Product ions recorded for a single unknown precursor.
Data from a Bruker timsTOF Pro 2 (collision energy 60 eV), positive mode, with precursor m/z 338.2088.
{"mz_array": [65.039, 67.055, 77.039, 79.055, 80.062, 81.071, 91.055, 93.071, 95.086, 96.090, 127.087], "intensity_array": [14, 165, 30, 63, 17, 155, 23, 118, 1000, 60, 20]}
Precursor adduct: [M+H]+
What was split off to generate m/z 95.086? C10H17N3O4
Formula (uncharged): C17H27N3O4
Unsaturation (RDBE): 6
Best-matching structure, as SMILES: CC(C)(C)c1noc(C(C)NC(=O)CC2CCC(C(=O)O)CC2)n1
